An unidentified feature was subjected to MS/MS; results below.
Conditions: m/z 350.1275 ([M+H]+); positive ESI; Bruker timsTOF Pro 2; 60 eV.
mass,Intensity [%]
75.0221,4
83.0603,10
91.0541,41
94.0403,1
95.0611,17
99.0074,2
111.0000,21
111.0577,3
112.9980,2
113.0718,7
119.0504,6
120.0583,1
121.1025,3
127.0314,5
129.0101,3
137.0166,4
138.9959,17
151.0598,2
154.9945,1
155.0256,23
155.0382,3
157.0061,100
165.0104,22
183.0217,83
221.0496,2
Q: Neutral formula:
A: C17H20ClN3O3
Q: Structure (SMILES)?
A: Cn1nccc1C1OCCC1NCc1cc(Cl)c2c(c1)OCCO2
